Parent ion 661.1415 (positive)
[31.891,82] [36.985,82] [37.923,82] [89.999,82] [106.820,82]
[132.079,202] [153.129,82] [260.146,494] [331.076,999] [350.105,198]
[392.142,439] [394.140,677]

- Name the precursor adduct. [2M+H]+
- Elemental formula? C16H14N2O4S
- Give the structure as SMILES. C(=O)(O)C1Cc2ccccc2CN1C(=O)c1ccc(C(N)=O)s1
- MS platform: Bruker timsTOF Pro 2
- Energy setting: 20/40/60 eV combined
- Collision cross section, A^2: 237.8
